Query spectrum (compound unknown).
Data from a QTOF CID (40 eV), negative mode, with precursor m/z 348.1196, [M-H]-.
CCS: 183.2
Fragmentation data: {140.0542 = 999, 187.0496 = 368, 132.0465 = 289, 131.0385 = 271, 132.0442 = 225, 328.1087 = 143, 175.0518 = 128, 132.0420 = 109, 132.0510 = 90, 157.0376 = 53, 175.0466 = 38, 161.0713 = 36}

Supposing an [M-H]- ion, M works out to 348.1196 + 1.0073 = 349.1269 Da.
Accurate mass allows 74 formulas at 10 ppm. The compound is C17H20FN3O2S (+2.4 ppm, 9 rings plus double bonds).
Identify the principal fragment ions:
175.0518 C9H7N2O2-, loss of C8H12FNS
161.0713 C9H9N2O-, loss of C8H10FNOS
140.0542 C7H10NS-, loss of C10H9FN2O2
132.0442 C8H6NO-, loss of C9H13FN2OS
The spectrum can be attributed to 3-acetamido-4-fluoro-N-{2-[2-(propan-2-yl)-1,3-thiazol-4-yl]ethyl}benzamide, C17H20FN3O2S, CC(=O)Nc1cc(C(=O)NCCc2csc(C(C)C)n2)ccc1F.
